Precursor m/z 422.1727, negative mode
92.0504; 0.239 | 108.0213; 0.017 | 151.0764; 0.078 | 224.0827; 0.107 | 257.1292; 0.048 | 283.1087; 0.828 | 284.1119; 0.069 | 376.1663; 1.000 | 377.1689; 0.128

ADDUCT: [M+HCOO]-
NEUTRAL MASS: 377.1739
FORMULA: C22H23N3O3
NAME: 1-phenyl-3-{[2-(4-propoxyphenoxy)pyridin-3-yl]methyl}urea
SMILES: c1cc(Oc2ncccc2CNC(=O)Nc2ccccc2)ccc1OCCC
INSTRUMENT: Bruker timsTOF Pro 2
COLLISION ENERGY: 20 eV
CCS: 212.8
